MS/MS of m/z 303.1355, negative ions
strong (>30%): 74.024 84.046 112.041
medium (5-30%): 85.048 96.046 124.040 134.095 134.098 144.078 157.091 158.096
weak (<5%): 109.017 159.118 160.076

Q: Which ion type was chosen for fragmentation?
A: [M-H]-
Q: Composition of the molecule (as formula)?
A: C16H20N2O4
Q: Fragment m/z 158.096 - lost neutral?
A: C5H7NO4
Q: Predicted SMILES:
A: C(=O)(O)CNC(=O)C1CC(=O)N(c2c(C)cc(C)cc2C)C1
Q: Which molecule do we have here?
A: 2-{[5-oxo-1-(2,4,6-trimethylphenyl)pyrrolidin-3-yl]formamido}acetic acid
Q: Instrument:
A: Bruker timsTOF Pro 2
Q: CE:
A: 60 eV
Q: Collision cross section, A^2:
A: 186.5
